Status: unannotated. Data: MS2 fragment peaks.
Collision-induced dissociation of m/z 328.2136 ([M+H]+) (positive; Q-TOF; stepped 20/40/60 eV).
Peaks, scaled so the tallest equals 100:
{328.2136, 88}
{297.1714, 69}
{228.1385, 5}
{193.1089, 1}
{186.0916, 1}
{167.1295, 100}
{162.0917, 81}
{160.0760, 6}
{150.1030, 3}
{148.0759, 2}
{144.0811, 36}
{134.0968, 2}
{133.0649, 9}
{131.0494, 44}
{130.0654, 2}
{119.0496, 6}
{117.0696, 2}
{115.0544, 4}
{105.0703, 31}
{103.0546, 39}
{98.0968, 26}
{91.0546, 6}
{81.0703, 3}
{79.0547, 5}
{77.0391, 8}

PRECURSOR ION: C18H26N5O+
FRAGMENTS: 297.1714 C17H21N4O+; 167.1295 C8H15N4+; 162.0917 C10H12NO+
FORMULA: C18H25N5O
RDBE: 9
GROUPS: amide; secondary amine; benzene ring; piperidine
SMILES: CNCCc1ccccc1C(=O)N1CCCC(Cn2cncn2)C1
